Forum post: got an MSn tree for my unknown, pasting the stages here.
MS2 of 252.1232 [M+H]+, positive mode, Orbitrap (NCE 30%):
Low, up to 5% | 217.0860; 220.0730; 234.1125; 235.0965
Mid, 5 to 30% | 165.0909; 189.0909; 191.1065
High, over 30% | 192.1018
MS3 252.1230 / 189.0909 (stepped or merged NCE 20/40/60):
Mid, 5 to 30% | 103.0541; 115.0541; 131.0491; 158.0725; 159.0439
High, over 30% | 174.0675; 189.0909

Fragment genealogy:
C13H18NO4+, minus CH5NO2 gives C12H13O2+
- What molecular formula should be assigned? C13H17NO4
- Identify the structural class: Organoheterocyclic compounds > Tetrahydroisoquinolines
- SMILES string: COc1cc2c(cc1OC)C(CC(=O)O)NCC2
